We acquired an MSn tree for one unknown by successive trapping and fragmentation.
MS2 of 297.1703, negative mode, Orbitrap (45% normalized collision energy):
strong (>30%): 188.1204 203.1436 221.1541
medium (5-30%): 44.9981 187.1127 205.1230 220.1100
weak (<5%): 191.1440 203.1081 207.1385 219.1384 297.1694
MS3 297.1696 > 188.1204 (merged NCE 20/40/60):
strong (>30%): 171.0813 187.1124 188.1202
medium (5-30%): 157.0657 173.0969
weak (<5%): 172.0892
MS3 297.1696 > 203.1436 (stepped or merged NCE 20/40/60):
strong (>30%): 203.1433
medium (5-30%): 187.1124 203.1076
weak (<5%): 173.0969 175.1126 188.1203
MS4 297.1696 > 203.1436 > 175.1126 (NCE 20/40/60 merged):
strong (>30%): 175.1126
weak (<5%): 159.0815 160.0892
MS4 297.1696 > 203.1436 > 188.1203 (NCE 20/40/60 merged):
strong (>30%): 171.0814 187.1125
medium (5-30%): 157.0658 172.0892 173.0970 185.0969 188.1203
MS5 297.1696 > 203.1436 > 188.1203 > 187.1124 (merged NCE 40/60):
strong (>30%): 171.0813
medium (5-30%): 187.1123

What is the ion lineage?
C16H25O5- -(C3H9O4)-> C13H16O-
C16H25O5- -(C2H6O4)-> C14H19O- -(C2H4)-> C12H15O-
C16H25O5- -(C2H6O4)-> C14H19O- -(CH3)-> C13H16O- -(H)-> C13H15O-
1. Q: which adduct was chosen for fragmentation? [M+HCOO]-
2. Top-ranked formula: C15H24O3
3. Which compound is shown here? 2alpha,11-dihydroxy-6-oxodrim-7-ene
4. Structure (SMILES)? CC1=CC(=O)C2C(C)(C)CC(O)CC2(C)C1CO
